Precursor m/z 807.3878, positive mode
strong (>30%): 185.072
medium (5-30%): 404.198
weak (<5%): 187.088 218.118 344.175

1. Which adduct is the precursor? [2M+H]+
2. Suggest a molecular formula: C24H25N3O3
3. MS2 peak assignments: 404.198 C24H26N3O3+; 185.072 C11H9N2O+
4. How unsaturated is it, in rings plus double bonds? 14
5. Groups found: ester; amide; methoxy; benzene ring; piperidine; pyrazole
6. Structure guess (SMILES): COC(=O)C1(c2ccccc2)CCN(C(=O)c2cn(-c3ccccc3)nc2C)CC1
7. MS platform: Bruker timsTOF Pro 2
8. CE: 60 eV
9. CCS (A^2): 286.3
